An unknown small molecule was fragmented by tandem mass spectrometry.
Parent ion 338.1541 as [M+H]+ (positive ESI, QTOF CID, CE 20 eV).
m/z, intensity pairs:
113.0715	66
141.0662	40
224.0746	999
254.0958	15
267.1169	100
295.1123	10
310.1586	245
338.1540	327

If [M+H]+ is correct, the neutral compound is 338.1541 - 1.0073 = 337.1468 Da.
Elemental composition C16H23N3O3S (+2.4 ppm, RDBE 7), picked from 47 formulas within 10 ppm.
Consistent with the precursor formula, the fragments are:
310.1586 C15H24N3O2S+, loss of carbon monoxide (CO)
267.1169 C13H19N2O2S+, loss of C3H5NO
224.0746 C11H14NO2S+, loss of C5H10N2O
141.0662 C6H9N2O2+, loss of C10H15NOS
113.0715 C5H9N2O+, loss of C11H15NO2S
This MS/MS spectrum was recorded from Cc1cc(NC(=O)C(C)(C)C)sc1C(=O)N1CCNC(=O)C1C, which has the formula C16H23N3O3S.
